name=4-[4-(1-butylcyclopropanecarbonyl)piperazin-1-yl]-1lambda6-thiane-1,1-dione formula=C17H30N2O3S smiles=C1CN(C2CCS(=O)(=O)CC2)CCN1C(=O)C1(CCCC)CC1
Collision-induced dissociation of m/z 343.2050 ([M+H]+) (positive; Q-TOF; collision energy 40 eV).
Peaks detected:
69.070 13.7 [C5H9+]
83.086 7.2 [C6H11+]
97.102 14.2 [C7H13+]
125.097 100.0 [C8H13O+]
Collision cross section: 188.4
